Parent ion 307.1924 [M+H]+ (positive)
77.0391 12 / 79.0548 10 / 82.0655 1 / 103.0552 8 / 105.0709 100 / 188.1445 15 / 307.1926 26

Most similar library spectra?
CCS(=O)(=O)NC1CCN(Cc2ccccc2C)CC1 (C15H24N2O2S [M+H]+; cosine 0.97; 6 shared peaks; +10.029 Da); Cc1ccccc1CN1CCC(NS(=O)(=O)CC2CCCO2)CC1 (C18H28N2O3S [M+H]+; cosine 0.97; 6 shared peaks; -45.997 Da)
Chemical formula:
C19H22N4
Which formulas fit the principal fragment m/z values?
188.1445 C13H18N+; 105.0709 C8H9+; 77.0391 C6H5+
What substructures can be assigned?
tertiary amine; nitrile; benzene ring; pyridine; piperidine
Resolved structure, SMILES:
Cc1ccccc1CN1CCC(Nc2ccc(C#N)cn2)CC1
Instrument:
Bruker timsTOF Pro 2
CE:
20/40/60 eV combined
CCS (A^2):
174.2
